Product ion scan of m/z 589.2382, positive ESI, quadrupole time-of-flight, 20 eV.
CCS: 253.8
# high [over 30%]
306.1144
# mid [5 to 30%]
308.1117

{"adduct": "[2M+Na]+", "formula": "C14H21NO3S", "fragments": "306.1144 C14H21NNaO3S+"}
